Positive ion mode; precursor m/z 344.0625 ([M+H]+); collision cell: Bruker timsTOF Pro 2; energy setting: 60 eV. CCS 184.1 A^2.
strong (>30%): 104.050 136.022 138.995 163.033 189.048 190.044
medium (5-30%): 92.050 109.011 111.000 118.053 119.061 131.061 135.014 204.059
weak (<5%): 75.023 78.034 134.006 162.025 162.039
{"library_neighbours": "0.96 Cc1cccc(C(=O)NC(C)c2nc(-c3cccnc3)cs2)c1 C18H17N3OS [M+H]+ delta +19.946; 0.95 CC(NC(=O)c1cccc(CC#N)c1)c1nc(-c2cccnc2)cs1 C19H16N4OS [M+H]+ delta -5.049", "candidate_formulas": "C17H14ClN3OS (+1.8 ppm), C22H11ClFN (-3.4 ppm), C12H11F6N3S (-7.5 ppm), C10H19ClN3O4PS (+8.7 ppm); 100 CHNOPSFCl formulas within 10 ppm", "formula": "C17H14ClN3OS", "fragments": "189.048 C10H9N2S+; 163.033 C8H7N2S+; 104.050 C7H6N+", "smiles": "CC(NC(=O)c1ccccc1Cl)c1nc(-c2cccnc2)cs1"}
